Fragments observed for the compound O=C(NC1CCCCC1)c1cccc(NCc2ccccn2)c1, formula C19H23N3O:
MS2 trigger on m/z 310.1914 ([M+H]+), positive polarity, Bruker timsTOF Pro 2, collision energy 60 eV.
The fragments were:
195.068 <6> <C13H9NO+>
183.092 <53> <C12H11N2+>
182.085 <40> <C12H10N2+>
181.077 <13> <C12H9N2+>
168.071 <20> <C11H8N2+>
167.074 <32> <C12H9N+>
166.066 <11> <C12H8N+>
156.081 <19> <C11H10N+>
154.066 <12> <C11H8N+>
129.070 <29>
128.063 <13>
120.045 <31> <C7H6NO+>
93.058 <100> <C6H7N+>
92.050 <85> <C6H6N+>
80.050 <10> <C5H6N+>
65.039 <12> <C5H5+>
CCS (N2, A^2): 183.4
